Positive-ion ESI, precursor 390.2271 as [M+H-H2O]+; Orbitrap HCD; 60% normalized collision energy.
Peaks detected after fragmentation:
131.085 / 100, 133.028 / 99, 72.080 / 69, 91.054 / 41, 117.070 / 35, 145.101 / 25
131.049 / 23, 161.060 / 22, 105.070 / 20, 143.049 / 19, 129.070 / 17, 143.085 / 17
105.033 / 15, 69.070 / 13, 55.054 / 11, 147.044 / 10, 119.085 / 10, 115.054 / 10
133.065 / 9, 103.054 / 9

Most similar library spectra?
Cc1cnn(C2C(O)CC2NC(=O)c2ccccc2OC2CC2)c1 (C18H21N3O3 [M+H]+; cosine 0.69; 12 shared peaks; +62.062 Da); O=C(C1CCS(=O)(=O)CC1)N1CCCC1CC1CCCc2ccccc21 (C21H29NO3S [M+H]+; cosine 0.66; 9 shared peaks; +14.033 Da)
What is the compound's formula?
C22H33NO6
Formula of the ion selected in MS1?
C22H32NO5+
What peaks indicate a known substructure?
72.080 = valine immonium
Top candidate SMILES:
CC(=O)NC(C(=O)OC1CCC(C)(C)C2CC=C3C(=O)OCC3(O)C12C)C(C)C
Assigned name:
Berkedrimane B
